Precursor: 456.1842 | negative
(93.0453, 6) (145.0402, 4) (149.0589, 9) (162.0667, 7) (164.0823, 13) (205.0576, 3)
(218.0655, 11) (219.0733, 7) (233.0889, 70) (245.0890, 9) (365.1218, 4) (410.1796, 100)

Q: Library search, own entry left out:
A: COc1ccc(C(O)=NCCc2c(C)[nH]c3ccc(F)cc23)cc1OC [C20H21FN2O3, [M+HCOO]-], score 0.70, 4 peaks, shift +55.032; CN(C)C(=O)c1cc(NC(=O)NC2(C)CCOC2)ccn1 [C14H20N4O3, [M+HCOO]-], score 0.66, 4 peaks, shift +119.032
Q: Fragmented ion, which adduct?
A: [M+HCOO]-
Q: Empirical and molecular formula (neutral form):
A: C22H23F2N5O
Q: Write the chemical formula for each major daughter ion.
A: 410.1796 C22H22F2N5O-; 233.0889 C13H11F2N2-; 218.0655 C12H8F2N2-; 164.0823 C8H10N3O-; 149.0589 C7H7N3O-
Q: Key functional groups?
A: amide; benzene ring; pyridine; piperidine; imidazole; aryl fluoride
Q: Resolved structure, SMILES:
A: CN(C)C(=O)c1cccnc1N1CCC(c2ncc(-c3ccc(F)c(F)c3)[nH]2)CC1
Q: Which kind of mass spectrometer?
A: Orbitrap ID-X
Q: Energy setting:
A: stepped or merged NCE 15/20/60
